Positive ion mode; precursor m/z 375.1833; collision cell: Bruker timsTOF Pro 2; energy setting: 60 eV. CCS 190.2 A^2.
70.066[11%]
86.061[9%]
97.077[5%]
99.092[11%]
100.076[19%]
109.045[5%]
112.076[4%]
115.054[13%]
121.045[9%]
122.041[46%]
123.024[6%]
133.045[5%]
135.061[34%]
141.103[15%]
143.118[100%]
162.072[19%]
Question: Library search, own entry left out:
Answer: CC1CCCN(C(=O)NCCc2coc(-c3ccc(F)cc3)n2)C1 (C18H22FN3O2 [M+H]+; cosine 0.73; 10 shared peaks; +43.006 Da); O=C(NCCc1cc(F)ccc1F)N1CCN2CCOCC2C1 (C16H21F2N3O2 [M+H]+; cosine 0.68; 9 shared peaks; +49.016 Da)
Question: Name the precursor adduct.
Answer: [M+H]+
Question: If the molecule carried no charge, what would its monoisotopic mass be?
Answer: 374.1754
Question: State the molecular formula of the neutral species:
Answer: C19H23FN4O3
Question: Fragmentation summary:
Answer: 162.072 C10H9FN+; 143.118 C7H15N2O+; 141.103 C7H13N2O+; 100.076 C5H10NO+; 99.092 C5H11N2+
Question: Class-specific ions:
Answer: 109.045 = fluorobenzyl; 100.076 = methylene-morpholinium
Question: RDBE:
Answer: 10
Question: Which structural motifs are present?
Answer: tertiary amine, urea, benzene ring, piperazine, morpholine, aryl fluoride
Question: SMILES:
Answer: c1cc(F)ccc1-c1nc(CCNC(=O)N2CCN3CCOCC3C2)co1
